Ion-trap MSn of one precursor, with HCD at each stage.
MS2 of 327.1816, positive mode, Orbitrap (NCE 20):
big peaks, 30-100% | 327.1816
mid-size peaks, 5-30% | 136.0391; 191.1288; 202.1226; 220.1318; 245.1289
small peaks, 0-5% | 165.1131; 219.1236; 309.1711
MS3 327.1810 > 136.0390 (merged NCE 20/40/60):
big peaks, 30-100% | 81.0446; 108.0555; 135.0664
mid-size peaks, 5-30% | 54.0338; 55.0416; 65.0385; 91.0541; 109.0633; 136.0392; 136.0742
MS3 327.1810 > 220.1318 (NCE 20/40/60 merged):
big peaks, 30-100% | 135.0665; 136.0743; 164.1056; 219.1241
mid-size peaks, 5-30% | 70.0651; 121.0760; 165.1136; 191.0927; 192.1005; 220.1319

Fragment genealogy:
C18H23N4O2+ -(C7H7O)-> C11H16N4O+
{"adduct": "[M+H]+", "formula": "C18H22N4O2", "smiles": "Cc1cccc(OC(C)C(=O)Nc2cc(N3CCCC3)ncn2)c1"}
